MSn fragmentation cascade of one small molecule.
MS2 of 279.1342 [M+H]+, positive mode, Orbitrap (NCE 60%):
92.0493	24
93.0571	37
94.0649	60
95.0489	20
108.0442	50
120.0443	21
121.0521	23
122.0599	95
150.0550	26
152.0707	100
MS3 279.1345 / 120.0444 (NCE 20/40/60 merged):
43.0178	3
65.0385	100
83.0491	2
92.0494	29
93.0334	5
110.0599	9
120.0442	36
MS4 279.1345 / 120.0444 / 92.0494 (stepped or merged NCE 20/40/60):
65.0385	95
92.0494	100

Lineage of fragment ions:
C14H19N2O4+, minus C7H13NO3 gives C7H6NO+, minus CO gives C6H6N+
{"formula": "C14H18N2O4", "smiles": "COCc1cncc(C(=O)N2CCCC(C(=O)O)C2)c1"}
